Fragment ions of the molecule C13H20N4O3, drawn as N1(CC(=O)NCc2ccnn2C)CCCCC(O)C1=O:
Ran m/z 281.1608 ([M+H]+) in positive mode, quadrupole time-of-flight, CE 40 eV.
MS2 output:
114.092	100
95.061	78
142.087	20
85.065	19
70.066	9
96.081	5
170.081	3
67.055	2
